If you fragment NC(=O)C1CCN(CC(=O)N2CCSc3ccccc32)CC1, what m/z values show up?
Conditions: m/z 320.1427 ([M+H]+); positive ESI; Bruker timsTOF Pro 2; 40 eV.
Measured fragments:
above 30% of base peak:
141.103
5-30%:
96.081, 98.060, 112.076, 124.076
below 5%:
164.053, 303.116
CCS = 176.0
